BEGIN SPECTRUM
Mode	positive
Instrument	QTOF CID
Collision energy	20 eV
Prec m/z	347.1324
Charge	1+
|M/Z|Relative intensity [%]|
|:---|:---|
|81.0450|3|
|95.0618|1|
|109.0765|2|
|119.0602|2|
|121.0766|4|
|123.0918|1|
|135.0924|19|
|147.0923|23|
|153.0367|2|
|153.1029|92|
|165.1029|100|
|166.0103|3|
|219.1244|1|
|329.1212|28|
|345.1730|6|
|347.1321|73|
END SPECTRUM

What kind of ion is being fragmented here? [M+H]+. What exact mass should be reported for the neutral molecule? 346.1241. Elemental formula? C17H16F2N4O2. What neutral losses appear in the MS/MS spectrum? H2O (water) to 329.1212. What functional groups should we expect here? amide; nitrile; benzene ring; pyrazole; aryl fluoride. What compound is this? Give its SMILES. N#Cc1cc(F)c(C(=O)NCC2CCCOC2c2ccn[nH]2)c(F)c1.
